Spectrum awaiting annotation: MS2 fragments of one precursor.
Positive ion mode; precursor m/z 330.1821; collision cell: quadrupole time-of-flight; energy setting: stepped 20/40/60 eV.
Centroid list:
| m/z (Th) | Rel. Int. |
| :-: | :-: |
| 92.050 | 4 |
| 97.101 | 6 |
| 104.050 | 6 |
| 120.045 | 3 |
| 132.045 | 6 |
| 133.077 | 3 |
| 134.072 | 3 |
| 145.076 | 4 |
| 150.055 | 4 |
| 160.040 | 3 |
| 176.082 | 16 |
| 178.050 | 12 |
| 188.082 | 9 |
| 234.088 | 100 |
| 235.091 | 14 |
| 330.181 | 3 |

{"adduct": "[M+H]+", "neutral_mass": "329.1739", "precursor_ion": "C18H24N3O3+", "fragments": "234.088 C11H12N3O3+; 188.082 C10H10N3O+; 176.082 C9H10N3O+; 132.045 C8H6NO+; 97.101 C7H13+", "formula": "C18H23N3O3", "rdbe": "9", "groups": "amide; benzene ring", "smiles": "Cc1nnc(-c2cccc(NC(=O)COC3CCCC(C)C3)c2)o1"}
